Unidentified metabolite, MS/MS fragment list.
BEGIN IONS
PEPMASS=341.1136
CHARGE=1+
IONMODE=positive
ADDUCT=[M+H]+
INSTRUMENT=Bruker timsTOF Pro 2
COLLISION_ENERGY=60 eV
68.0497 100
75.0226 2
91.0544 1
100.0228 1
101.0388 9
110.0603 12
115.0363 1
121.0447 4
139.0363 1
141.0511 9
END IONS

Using [M+H]+, the arithmetic 341.1136 - 1.0073 gives 340.1063 Da for M.
My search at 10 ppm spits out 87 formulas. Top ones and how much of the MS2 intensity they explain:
C11H16N8O3S -0.8 ppm, 100%
C14H12F4N6 +1.1 ppm, 100%
C16H18F2N2O2S +1.8 ppm, 100%
C11H13F5N6O -2.3 ppm, 100%
Both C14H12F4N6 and C16H18F2N2O2S rationalize the MS/MS pattern to the same extent, and the correct formula is C16H18F2N2O2S (+1.8 ppm, RDBE 8).
Peak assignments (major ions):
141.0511 C8H7F2+, loss of C8H12N2O2S
121.0447 C8H6F+, loss of C8H13FN2O2S
110.0603 C6H8NO+, loss of C10H11F2NOS
101.0388 C8H5+, loss of C8H14F2N2O2S
68.0497 C4H6N+, loss of C12H13F2NO2S
Interpreted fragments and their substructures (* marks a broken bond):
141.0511 *C(C)c1ccc(F)c(F)c1
110.0603 *Cc1c(C)noc1C
Identified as N-[1-(3,4-difluorophenyl)ethyl]-2-{[(3,5-dimethyl-1,2-oxazol-4-yl)methyl]sulfanyl}acetamide (C16H18F2N2O2S); SMILES: Cc1noc(C)c1CSCC(=O)NC(C)c1ccc(F)c(F)c1
